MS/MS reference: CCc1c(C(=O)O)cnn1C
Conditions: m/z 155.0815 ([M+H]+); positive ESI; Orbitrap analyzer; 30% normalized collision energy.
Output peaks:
[42.0337,0.05]
[56.0492,0.07]
[70.0648,0.06]
[81.0444,0.08]
[83.0601,1.00]
[95.0237,0.02]
[96.0679,0.05]
[109.0758,0.20]
[111.0914,0.64]
[113.0343,0.03]
[127.0500,0.05]
[137.0709,0.14]
[155.0814,0.55]
